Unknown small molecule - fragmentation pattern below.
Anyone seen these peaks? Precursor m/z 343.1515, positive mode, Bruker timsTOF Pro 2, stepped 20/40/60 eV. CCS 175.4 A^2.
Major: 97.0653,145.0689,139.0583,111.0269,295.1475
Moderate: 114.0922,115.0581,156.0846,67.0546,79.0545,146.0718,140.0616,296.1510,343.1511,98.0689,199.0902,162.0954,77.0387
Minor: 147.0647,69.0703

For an [M+H]+ ion, the uncharged species has mass 343.1515 - 1.0073 = 342.1442 Da.
60 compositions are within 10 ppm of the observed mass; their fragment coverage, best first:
C16H26N2O2S2 +1.9 ppm, 95%
C13H24F2N2O4S +5.1 ppm, 95%
C9H23FN8OS2 +6.4 ppm, 92%
C11H21F3N6OS -2.2 ppm, 85%
C14H28FO4PS +3.6 ppm, 84%
Result: C16H26N2O2S2 (+1.9 ppm, RDBE 5). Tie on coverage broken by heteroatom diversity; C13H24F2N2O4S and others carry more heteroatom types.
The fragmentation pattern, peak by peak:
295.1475 C15H23N2O2S+, loss of methanethiol (CH4S)
156.0846 C8H14NS+, loss of C8H13NO2S
145.0689 C7H13OS+, loss of C9H14N2OS
139.0583 C8H11S+, loss of C8H16N2O2S
115.0581 C6H11S+, loss of C10H16N2O2S
114.0922 C6H12NO+, loss of C10H15NOS2
111.0269 C6H7S+, loss of C10H20N2O2S
97.0653 C6H9O+, loss of C10H18N2OS2
67.0546 C5H7+, loss of C11H20N2O2S2
Assign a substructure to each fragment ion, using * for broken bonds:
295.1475 *C1(CNC(=O)NC(C)Cc2ccc(C)s2)CCOCC1
156.0846 *NC(C)Cc1ccc(C)s1
145.0689 *CC1(SC)CCOCC1
139.0583 *C(C)Cc1ccc(C)s1
The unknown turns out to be 1-{[4-(methylsulfanyl)oxan-4-yl]methyl}-3-[1-(5-methylthiophen-2-yl)propan-2-yl]urea; its formula is C16H26N2O2S2 and its SMILES is CSC1(CNC(=O)NC(C)Cc2ccc(C)s2)CCOCC1.
